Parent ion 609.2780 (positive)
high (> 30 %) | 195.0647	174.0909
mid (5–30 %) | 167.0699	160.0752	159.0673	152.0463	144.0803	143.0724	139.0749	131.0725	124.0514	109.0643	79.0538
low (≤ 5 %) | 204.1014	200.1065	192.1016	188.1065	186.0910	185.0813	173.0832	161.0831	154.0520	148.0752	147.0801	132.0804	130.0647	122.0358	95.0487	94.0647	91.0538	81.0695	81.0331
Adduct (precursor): [M+H]+. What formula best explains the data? C33H40N2O9. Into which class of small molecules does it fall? Alkaloids and derivatives / Yohimbine alkaloids. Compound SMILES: COC(=O)C1C2CC3c4[nH]c5cc(OC)ccc5c4CCN3CC2CC(OC(=O)c2cc(OC)c(OC)c(OC)c2)C1OC. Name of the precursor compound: reserpine. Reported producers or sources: Rauvolfia serpentina, Rauvolfia verticillata, Alstonia constricta and 11 more. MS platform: Orbitrap ID-X. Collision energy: NCE 60.
